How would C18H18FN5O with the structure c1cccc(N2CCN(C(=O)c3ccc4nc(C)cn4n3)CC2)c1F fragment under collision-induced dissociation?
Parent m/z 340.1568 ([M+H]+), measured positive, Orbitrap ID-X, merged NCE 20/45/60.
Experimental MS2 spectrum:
Intense: [207.0928 [C11H12FN2O+]	340.1565 [C18H19FN5O+]]
Moderate: [70.0285 [C3H4NO+]	122.0399 [C7H5FN+]	138.0711 [C8H9FN+]	165.0821 [C9H10FN2+]	179.0979 [C10H12FN2+]]
Faint: [42.0338 [C2H4N+]	56.0494 [C3H6N+]	162.0712 [C10H9FN+]	164.0869 [C10H11FN+]	178.0901 [C10H11FN2+]]
